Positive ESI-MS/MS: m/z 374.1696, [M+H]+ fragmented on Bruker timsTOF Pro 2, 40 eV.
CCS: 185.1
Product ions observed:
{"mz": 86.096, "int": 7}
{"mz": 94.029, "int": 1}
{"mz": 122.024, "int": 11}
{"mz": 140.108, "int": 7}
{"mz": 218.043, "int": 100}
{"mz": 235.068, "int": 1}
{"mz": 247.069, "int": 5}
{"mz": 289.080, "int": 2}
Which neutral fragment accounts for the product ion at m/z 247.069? C7H13NO. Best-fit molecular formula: C17H22F3N3O3. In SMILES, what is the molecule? CC(Oc1ncccc1C(=O)NCCC(=O)N1CCCCC1)C(F)(F)F. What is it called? N-[3-oxo-3-(piperidin-1-yl)propyl]-2-[(1,1,1-trifluoropropan-2-yl)oxy]pyridine-3-carboxamide.
